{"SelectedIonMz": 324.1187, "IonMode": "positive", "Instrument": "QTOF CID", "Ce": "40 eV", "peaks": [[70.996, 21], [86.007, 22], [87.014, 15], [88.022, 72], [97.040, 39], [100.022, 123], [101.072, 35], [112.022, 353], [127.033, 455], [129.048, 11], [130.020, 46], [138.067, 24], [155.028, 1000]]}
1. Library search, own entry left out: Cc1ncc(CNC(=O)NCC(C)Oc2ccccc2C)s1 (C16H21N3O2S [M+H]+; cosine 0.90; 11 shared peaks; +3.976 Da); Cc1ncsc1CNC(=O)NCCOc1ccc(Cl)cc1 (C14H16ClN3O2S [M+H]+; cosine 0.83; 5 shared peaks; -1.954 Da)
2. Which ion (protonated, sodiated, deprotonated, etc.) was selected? [M+H]+
3. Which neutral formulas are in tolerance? C12H19F2N3O3S (-0.3 ppm), C8H18FN9S2 (+1.1 ppm), C16H22NO2PS (+1.7 ppm), C15H18FN3O2S (+3.2 ppm), C14H20ClF2NO3 (+4.5 ppm); 56 CHNOPSFCl formulas within 10 ppm
4. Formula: C15H18FN3O2S
5. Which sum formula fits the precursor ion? C15H19FN3O2S+
6. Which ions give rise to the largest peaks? 155.028 C6H7N2OS+; 127.033 C5H7N2S+; 101.072 C4H9N2O+
7. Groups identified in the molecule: urea, benzene ring, thiazole, aryl fluoride
8. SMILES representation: C(C)(CNC(=O)NCc1cnc(C)s1)Oc1ccccc1F
